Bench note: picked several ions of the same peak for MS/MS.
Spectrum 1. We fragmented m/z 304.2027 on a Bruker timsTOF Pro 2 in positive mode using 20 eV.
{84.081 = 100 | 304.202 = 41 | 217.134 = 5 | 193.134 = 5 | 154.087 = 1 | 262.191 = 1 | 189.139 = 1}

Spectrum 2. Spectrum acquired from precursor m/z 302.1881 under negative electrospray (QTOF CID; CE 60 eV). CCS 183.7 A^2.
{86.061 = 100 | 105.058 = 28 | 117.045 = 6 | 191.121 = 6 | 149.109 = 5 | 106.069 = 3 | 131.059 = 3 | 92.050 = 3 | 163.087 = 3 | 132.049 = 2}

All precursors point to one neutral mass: 303.1954 from 304.2027 as [M+H]+; 303.1954 from 302.1881 as [M-H]-.
Question: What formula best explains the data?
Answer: C17H25N3O2
Question: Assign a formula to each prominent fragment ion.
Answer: from the [M-H]- precursor, 149.109 C9H13N2-, 131.059 C8H7N2-, 117.045 C7H5N2-, 105.058 C7H7N-, 86.061 C4H8NO-
Question: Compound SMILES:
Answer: C1CCC(C(=O)Nc2cccc(CN(CC)C(C)=O)c2)NC1
